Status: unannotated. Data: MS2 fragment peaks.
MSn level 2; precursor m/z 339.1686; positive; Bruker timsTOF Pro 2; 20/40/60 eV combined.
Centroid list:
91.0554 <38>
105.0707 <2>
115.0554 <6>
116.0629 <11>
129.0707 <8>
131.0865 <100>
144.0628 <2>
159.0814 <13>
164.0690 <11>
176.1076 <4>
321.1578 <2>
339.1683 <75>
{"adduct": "[M+H]+", "formula": "C18H21F3N2O", "groups": "amide, secondary amine, benzene ring, piperidine, pyrrolidine, trifluoromethyl", "smiles": "Cc1ccccc1C1(C(=O)NCC23CNCC2(C(F)(F)F)C3)CC1"}
